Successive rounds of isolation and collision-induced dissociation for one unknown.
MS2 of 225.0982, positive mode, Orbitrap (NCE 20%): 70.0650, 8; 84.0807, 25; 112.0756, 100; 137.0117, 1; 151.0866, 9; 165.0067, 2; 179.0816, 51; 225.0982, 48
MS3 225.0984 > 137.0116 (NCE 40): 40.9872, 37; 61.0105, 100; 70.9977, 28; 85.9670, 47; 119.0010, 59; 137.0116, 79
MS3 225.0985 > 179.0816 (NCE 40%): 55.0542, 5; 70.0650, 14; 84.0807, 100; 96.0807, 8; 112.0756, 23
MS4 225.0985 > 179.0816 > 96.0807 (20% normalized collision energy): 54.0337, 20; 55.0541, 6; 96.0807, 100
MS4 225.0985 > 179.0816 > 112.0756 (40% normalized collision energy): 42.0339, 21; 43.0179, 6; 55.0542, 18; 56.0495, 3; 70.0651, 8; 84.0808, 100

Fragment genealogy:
C9H13N4O3+ -(H2N2O)-> C9H11N2O2+ -(C3HNO2)-> C6H10N+
C9H13N4O3+ -(H2N2O)-> C9H11N2O2+ -(C3HNO)-> C6H10NO+
{"adduct": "[M+H]+", "formula": "C9H12N4O3", "name": "1-[2-oxo-2-(pyrrolidin-1-yl)ethyl]-1H-1,2,3-triazole-4-carboxylic acid", "smiles": "O=C(O)c1cn(CC(=O)N2CCCC2)nn1"}
